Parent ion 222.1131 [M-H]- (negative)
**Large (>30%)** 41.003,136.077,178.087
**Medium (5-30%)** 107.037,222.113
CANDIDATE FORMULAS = C10H19F2NS (-1.1 ppm), C7H18ClN5O (+1.7 ppm), C12H17NO3 (-2.1 ppm), C6H18N5O2P (+2.5 ppm)
FORMULA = C12H17NO3
PRECURSOR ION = C12H16NO3-
FRAGMENTS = 178.087 C10H12NO2-, 136.077 C8H10NO-, 107.037 C6H5NO-, 41.003 C2HO-
CLASS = Anilides
GROUPS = amide, alcohol, benzene ring
SMILES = CCOc1ccc(NC(=O)CC(C)O)cc1
NAME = Bucetin
INSTRUMENT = Orbitrap ID-X
COLLISION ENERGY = 15% (normalized)
